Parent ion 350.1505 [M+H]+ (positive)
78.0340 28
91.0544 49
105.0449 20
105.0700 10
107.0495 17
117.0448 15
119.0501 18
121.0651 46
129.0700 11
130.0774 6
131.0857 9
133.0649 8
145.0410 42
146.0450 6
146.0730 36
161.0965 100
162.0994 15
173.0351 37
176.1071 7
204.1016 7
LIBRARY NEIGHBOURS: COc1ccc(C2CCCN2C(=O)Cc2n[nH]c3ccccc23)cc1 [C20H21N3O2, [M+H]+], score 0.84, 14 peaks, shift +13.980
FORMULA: C20H19N3O3
FRAGMENTS: 173.0351 C9H5N2O2+; 161.0965 C11H13O+; 146.0730 C8H8N3+; 145.0410 C8H5N2O+; 121.0651 C8H9O+; 105.0449 C6H5N2+; 91.0544 C7H7+; 78.0340 C5H4N+
DIAGNOSTIC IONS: 91.0544 = benzyl/tropylium
SMILES: O(C)c1ccccc1C1CCN(C(=O)c2cc(-c3ccccn3)no2)C1
INSTRUMENT: Bruker timsTOF Pro 2
COLLISION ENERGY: 40 eV
CCS: 194.7
